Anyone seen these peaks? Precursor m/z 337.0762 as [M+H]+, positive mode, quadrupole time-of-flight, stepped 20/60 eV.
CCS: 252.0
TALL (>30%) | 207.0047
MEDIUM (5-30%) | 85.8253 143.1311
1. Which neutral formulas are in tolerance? C16H17ClN2O2S (-3.0 ppm), C11H12ClF3N6O (-7.1 ppm), C12H15F6O2P (-7.3 ppm), C11H17N2O8P (-9.9 ppm); 109 CHNOPSFCl formulas within 10 ppm
2. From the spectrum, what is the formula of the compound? C16H17ClN2O2S
3. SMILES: NC(=O)C1CN(Cc2ccc(-c3ccc(Cl)cc3)s2)CCO1
